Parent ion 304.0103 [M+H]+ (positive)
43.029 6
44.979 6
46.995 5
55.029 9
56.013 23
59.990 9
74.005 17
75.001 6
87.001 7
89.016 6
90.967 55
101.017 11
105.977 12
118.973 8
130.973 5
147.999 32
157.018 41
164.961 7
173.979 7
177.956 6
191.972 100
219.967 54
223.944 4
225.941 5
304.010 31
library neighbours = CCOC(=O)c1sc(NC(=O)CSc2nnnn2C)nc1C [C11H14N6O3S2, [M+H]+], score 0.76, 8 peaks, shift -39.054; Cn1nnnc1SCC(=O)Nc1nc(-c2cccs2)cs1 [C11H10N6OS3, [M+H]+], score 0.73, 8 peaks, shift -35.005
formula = C7H9N7OS3
rdbe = 7
groups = amide; thioether
smiles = N(C(=O)CSc1nnnn1C)c1nnc(SC)s1
name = N-[5-(methylsulfanyl)-1,3,4-thiadiazol-2-yl]-2-[(1-methyl-1H-tetrazol-5-yl)sulfanyl]acetamide
instrument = Orbitrap ID-X
collision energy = merged NCE 15/20/60
